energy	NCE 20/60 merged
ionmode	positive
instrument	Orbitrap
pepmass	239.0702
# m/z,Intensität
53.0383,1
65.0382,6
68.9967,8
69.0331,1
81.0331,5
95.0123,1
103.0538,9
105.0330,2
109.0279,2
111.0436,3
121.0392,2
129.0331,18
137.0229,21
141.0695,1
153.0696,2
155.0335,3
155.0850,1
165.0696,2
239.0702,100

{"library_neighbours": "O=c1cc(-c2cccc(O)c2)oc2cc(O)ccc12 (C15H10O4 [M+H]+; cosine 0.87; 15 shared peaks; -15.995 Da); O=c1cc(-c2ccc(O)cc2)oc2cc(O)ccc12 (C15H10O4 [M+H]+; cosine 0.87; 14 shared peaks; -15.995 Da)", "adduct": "[M+H]+", "formula": "C15H10O3", "fragments": "129.0331 C9H5O+; 103.0538 C8H7+", "class": "Phenylpropanoids and polyketides > Flavonoids", "smiles": "O=c1cc(-c2ccccc2)oc2cc(O)ccc12", "name": "7-Hydroxyflavone"}
